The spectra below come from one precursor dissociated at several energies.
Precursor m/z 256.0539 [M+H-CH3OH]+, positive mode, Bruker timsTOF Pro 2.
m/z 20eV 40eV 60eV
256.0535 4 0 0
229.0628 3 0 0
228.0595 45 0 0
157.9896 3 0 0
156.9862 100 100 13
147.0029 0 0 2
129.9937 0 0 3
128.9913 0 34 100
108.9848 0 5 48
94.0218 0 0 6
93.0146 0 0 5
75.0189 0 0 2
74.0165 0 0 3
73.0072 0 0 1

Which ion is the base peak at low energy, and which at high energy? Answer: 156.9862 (C7H3ClFO+) and 128.9913 (C6H3ClF+), respectively.
Give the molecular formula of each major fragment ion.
228.0595 C11H12ClFNO+; 156.9862 C7H3ClFO+; 128.9913 C6H3ClF+
Formula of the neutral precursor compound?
C13H15ClFNO3
Proposed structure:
COC(=O)C(C)(C)CNC(=O)c1cccc(F)c1Cl
